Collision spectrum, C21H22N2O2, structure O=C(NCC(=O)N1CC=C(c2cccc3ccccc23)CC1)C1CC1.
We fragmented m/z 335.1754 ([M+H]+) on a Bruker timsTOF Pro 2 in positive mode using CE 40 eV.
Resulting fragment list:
peakList <- data.frame(mz = c(69.0335, 98.0601, 115.0546, 126.0552, 152.0633, 165.0705, 178.0785, 181.1022, 191.0864, 192.0938, 193.1018, 208.1123),
  intensity = c(32, 26, 5, 9, 6, 24, 100, 11, 5, 4, 88, 4))
CCS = 189.7
